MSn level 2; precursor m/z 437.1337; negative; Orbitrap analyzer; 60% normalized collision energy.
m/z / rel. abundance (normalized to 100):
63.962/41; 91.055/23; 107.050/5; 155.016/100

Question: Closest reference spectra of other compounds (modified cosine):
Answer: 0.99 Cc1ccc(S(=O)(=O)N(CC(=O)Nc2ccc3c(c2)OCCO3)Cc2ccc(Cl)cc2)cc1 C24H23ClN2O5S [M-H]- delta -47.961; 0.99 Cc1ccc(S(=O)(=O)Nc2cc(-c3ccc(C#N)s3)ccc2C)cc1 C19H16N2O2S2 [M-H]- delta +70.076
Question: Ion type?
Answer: [M-H]-
Question: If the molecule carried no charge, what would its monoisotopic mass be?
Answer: 438.1413
Question: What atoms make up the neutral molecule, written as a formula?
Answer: C24H23FN2O3S
Question: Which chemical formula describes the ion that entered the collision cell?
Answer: C24H22FN2O3S-
Question: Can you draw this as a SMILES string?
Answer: Cc1ccc(S(=O)(=O)N2CCCc3cc(NC(=O)Cc4ccc(F)cc4)ccc32)cc1
